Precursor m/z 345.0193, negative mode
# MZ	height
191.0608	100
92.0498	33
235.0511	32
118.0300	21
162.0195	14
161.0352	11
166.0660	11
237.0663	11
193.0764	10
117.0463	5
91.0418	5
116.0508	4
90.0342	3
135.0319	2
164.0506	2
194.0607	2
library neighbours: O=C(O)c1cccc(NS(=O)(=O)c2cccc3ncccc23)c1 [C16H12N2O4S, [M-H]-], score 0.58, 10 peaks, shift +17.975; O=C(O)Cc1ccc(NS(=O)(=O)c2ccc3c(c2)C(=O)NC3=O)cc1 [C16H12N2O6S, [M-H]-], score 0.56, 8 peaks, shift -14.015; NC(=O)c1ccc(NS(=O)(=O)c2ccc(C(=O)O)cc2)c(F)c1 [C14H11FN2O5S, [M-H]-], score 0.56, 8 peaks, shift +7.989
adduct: [M-H]-
candidate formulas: C15H10N2O6S (+1.8 ppm), C12H9ClF2N4O4 (-4.2 ppm), C13H8Cl2N8 (+4.9 ppm), C11H10N2O11 (-5.4 ppm); 138 CHNOPSFCl formulas within 10 ppm
formula: C15H10N2O6S
smiles: O=C(O)c1ccc(NS(=O)(=O)c2ccc3c(c2)C(=O)NC3=O)cc1
name: 4-(1,3-dioxo-2,3-dihydro-1H-isoindole-5-sulfonamido)benzoic acid
instrument: Bruker timsTOF Pro 2
collision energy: 60 eV
ccs: 175.1
